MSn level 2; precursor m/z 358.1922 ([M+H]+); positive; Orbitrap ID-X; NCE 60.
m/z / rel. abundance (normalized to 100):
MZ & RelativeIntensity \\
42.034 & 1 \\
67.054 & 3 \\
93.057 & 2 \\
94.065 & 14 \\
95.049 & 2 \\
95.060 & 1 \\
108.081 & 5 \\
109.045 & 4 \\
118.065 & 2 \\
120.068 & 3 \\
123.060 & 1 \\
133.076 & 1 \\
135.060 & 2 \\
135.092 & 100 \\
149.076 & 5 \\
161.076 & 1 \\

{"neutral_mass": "357.1853", "precursor_ion": "C20H25FN3O2+", "diagnostic_ions": "109.045 = fluorobenzyl", "formula": "C20H24FN3O2", "groups": "amide, benzene ring, pyrazole, aryl fluoride", "name": "4-(3-fluorophenyl)-N-(2-methyl-4,5,6,7-tetrahydro-2H-indazol-4-yl)oxane-4-carboxamide", "smiles": "Cn1cc2c(n1)CCCC2NC(=O)C1(c2cccc(F)c2)CCOCC1"}
